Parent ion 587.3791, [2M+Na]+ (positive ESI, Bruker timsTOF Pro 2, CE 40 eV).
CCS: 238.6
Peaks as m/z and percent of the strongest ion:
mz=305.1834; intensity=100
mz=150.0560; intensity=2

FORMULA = C15H26N2O3
SMILES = C1CCCCC1N(CC)C(=O)CN1CCC(C(=O)O)C1
